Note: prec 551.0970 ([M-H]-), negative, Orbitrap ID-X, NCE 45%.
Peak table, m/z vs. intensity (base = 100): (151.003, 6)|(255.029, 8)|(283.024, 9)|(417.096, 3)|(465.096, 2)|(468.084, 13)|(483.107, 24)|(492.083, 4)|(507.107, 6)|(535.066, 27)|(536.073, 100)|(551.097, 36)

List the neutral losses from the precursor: CH3 (a methyl radical) to 536.073
Elemental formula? C31H20O10
Give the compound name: 4'-O-Methylochnaflavone
Translate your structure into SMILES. COc1ccc(-c2cc(=O)c3c(O)cc(O)cc3o2)cc1Oc1ccc(-c2cc(=O)c3c(O)cc(O)cc3o2)cc1
